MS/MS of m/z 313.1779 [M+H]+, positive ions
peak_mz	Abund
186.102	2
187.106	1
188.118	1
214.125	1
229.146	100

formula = C16H20N6O
precursor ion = C16H21N6O+
smiles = Cc1cc(C)c(C#N)c(N2CCN(C)C(c3nc(C)no3)C2)n1
name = 4,6-dimethyl-2-[4-methyl-3-(3-methyl-1,2,4-oxadiazol-5-yl)piperazin-1-yl]pyridine-3-carbonitrile
instrument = Bruker timsTOF Pro 2
collision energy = 20 eV
ccs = 251.9
